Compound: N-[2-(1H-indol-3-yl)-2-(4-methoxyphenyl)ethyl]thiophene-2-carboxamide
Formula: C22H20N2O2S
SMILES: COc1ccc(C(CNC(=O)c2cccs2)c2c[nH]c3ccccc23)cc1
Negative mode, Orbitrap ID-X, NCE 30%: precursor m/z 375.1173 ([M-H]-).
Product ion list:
m/z	Intensity	Annotation
375.1147	0.13	C22H19N2O2S-
236.1064	0.03	C16H14NO-
221.0829	0.04	C15H11NO-
220.0751	0.56	C15H10NO-
126.0008	0.52	C5H4NOS-
82.9953	0.33	C4H3S-
41.9979	1.00	CNO-
